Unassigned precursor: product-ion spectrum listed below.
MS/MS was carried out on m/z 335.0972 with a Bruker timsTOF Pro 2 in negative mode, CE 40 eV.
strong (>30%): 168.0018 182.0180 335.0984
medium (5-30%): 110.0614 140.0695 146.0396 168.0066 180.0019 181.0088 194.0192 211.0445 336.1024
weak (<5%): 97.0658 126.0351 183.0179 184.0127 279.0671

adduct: [M-H]-
formula: C17H18ClFN2O2
smiles: C=CC1OCCC1C(=O)NCCc1c[nH]c2cc(F)c(Cl)cc12
name: rac-(2R,3S)-N-[2-(5-chloro-6-fluoro-1H-indol-3-yl)ethyl]-2-ethenyloxolane-3-carboxamide
